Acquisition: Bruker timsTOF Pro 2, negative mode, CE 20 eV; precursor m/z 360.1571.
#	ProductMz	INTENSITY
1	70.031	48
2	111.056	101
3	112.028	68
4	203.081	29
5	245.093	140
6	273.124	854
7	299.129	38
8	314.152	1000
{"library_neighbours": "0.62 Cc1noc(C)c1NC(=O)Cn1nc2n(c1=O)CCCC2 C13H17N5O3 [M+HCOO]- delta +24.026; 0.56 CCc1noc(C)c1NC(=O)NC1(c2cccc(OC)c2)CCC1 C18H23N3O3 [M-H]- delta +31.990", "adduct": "[M+HCOO]-", "formula": "C17H21N3O3", "fragments": "314.152 C17H20N3O3-; 273.124 C15H17N2O3-; 111.056 C5H7N2O-", "smiles": "COc1cccc(C2(NC(=O)Nc3c(C)noc3C)CCC2)c1"}
